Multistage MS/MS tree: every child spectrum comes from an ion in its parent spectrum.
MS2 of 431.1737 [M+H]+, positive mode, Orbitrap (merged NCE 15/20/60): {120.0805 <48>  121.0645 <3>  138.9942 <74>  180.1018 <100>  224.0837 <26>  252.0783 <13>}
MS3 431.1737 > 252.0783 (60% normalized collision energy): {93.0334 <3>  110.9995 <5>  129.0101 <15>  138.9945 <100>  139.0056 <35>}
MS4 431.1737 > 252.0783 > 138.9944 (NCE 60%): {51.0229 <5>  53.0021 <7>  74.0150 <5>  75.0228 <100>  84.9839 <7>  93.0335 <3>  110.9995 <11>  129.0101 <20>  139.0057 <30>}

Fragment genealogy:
C23H28ClN2O4+ -(C10H13NO2)-> C13H15ClNO2+ -(C6H11NO)-> C7H4ClO+
Neutral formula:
C23H27ClN2O4
Inferred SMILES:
COC(=O)C(Cc1ccccc1)NC(=O)C(CC(C)C)NC(=O)c1ccc(Cl)cc1
